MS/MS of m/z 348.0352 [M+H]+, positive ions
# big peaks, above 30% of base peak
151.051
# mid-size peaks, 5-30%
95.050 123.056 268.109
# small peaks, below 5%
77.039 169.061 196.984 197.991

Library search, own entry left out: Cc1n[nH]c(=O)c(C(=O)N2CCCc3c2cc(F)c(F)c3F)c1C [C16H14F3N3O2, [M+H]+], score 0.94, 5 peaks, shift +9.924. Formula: C15H14BrN3O2. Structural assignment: Cc1n[nH]c(=O)c(C(=O)N2CCc3ccc(Br)cc32)c1C. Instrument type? Bruker timsTOF Pro 2. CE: 40 eV. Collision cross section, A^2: 164.5.
